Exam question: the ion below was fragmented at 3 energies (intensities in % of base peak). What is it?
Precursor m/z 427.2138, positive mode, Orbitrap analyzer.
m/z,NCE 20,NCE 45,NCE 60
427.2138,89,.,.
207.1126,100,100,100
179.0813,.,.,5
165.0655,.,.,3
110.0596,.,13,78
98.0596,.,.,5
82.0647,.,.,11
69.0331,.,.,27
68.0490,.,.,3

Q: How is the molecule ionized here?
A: [M+H]+
Q: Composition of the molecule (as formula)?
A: C23H27FN4O3
Q: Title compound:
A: Paliperidone
Q: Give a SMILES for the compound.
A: Cc1nc2n(c(=O)c1CCN1CCC(c3noc4cc(F)ccc34)CC1)CCCC2O
